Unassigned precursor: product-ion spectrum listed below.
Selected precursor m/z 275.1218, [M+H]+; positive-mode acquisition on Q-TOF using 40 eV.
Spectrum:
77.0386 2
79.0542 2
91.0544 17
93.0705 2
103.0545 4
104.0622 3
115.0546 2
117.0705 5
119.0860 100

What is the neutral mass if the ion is [M+H]+? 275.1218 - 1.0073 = 274.1145 Da.
Mass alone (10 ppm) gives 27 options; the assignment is C15H18N2OS, error +2.0 ppm, RDBE 8.
Assigned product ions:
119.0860 C9H11+, loss of C6H8N2OS
117.0705 C9H9+, loss of C6H10N2OS
104.0622 C8H8+, loss of C7H11N2OS
103.0545 C8H7+, loss of C7H12N2OS
91.0544 C7H7+, loss of C8H12N2OS; benzyl/tropylium
Candidate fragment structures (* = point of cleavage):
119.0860 *Cc1cc(C)ccc1C
117.0705 *Cc1cc(C)ccc1C
104.0622 *c1cc(C)ccc1C
103.0545 *c1cc(C)ccc1C
The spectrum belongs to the C15H18N2OS compound Cc1ccc(C)c(CSCc2nnc(C3CC3)o2)c1.
